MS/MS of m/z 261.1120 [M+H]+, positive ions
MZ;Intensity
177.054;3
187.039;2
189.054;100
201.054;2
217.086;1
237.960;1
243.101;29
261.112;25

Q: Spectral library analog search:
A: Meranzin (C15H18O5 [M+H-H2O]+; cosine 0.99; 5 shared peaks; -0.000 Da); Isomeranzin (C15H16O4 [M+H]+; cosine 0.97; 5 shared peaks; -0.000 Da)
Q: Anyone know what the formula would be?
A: C15H16O4
Q: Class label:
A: Phenylpropanoids and polyketides / Coumarins and derivatives
Q: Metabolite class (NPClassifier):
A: Shikimates and Phenylpropanoids / Coumarins
Q: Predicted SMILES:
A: COc1ccc2ccc(=O)oc2c1CC1OC1(C)C
Q: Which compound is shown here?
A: Meranzin
Q: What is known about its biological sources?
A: Murraya gleniei, Murraya paniculata, Murraya exotica, Citrus wilsonii and others
Q: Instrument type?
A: Orbitrap ID-X
Q: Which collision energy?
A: 15% (normalized)
